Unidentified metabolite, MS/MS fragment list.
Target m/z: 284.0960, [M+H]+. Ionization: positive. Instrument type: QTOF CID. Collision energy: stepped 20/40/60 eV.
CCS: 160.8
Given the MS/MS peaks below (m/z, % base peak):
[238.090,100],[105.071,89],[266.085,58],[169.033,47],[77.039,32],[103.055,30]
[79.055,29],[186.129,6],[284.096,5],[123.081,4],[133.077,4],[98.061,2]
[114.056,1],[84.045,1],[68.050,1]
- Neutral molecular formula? C13H17NO4S
- Structure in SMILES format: CCc1cccc(S(=O)(=O)N2CCC(C(=O)O)C2)c1
